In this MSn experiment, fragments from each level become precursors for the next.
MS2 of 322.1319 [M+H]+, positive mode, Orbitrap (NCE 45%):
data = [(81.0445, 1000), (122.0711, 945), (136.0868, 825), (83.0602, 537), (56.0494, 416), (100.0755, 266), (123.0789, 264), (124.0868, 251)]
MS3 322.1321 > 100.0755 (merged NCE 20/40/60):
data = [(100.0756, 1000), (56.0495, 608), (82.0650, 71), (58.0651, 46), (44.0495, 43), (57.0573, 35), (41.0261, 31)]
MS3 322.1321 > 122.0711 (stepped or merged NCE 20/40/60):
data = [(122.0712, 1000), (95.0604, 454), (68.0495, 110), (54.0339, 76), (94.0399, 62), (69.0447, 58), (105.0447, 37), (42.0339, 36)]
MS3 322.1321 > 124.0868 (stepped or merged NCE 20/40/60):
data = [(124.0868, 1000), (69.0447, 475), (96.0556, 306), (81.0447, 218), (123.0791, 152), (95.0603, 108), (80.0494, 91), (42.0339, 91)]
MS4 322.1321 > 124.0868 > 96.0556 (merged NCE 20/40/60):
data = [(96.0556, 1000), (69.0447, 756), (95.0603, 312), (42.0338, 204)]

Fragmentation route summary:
C16H21ClN3O2+ -(C11H11ClN2O)-> C5H10NO+
C16H21ClN3O2+ -(C10H13ClO2)-> C6H8N3+
C16H21ClN3O2+ -(C10H11ClO2)-> C6H10N3+ -(C2H4)-> C4H6N3+
Top-ranked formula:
C16H20ClN3O2
Write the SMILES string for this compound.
Cc1ccc(Cl)c(OCC(O)CN2CCn3cncc3C2)c1
